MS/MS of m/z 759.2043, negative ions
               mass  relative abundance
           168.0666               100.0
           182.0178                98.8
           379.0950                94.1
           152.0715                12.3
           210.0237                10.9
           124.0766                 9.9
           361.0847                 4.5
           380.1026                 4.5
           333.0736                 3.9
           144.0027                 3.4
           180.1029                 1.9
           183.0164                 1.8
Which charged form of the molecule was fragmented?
[2M-H]-
Formula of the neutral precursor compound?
C17H18ClFN4O3
What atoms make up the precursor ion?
C34H35Cl2F2N8O6-
Structure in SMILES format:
Cc1c(C(=O)NC2CCC(C(=O)O)CC2)nnn1-c1ccc(F)c(Cl)c1
Which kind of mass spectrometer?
Bruker timsTOF Pro 2
CE:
60 eV
Collision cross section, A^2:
267.5
